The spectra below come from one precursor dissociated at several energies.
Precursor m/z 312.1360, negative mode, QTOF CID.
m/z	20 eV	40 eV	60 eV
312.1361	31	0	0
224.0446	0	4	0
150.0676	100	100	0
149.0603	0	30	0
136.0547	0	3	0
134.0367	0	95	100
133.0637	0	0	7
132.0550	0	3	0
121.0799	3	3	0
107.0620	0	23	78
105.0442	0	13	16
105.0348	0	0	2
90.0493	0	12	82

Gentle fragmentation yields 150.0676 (C7H8N3O-) as the main ion, while stronger fragmentation makes 134.0367 (C6H4N3O-) the main ion.
{"adduct": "[M-H]-", "fragments": "150.0676 C7H8N3O-, 134.0367 C6H4N3O-, 107.0620 C6H7N2-, 105.0442 C6H5N2-, 90.0493 C7H6-", "formula": "C17H19N3O3", "smiles": "COC(=O)c1cccc(CCNC(=O)c2n[nH]c3c2CCC3)c1", "name": "methyl 3-[2-({1H,4H,5H,6H-cyclopenta[c]pyrazol-3-yl}formamido)ethyl]benzoate"}
